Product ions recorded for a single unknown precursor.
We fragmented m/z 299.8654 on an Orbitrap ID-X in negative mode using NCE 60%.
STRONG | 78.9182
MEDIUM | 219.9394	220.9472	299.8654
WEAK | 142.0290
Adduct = [M-H]-
Fragments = 220.9472 C9H4BrNO-, 219.9394 C9H3BrNO-, 142.0290 C9H4NO-, 78.9182 Br-
Diagnostic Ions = 78.9182 = bromide
Formula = C9H5Br2NO
Groups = aldehyde, benzene ring, indole, aryl bromide
Name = 5,6-Dibromo-1H-indole-3-carbaldehyde
Smiles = O=Cc1c[nH]c2cc(Br)c(Br)cc12
